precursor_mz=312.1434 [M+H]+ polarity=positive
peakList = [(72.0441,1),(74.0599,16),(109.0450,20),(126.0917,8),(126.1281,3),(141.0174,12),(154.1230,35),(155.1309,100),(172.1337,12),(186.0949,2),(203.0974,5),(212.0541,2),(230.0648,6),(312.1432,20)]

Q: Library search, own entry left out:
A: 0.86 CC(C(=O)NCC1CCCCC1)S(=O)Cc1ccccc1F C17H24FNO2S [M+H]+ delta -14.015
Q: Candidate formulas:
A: C13H23F2NO3S (-1.8 ppm), C16H22FNO2S (+1.9 ppm), C10H23Cl2N7 (-9.9 ppm); 27 CHNOPSFCl formulas within 10 ppm
Q: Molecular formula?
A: C16H22FNO2S
Q: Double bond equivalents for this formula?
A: 6
Q: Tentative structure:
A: CC(C(=O)NC1CCCCC1)S(=O)Cc1cccc(F)c1
Q: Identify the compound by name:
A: N-cyclohexyl-2-[(3-fluorophenyl)methanesulfinyl]propanamide
Q: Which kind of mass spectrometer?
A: Bruker timsTOF Pro 2
Q: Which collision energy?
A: 20 eV
Q: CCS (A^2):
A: 170.8
